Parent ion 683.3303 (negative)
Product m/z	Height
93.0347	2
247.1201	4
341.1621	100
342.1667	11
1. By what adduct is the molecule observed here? [2M-H]-
2. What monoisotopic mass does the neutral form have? 342.1692
3. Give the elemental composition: C18H22N4O3
4. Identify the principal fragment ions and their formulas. 341.1621 C18H21N4O3-, 247.1201 C12H15N4O2-
5. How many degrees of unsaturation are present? 10
6. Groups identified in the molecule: amide, benzene ring
7. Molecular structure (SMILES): O=C(NCc1nc(COc2ccccc2)n[nH]1)C1CC12CCOCC2
8. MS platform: Bruker timsTOF Pro 2
9. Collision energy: 40 eV
10. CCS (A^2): 258.8
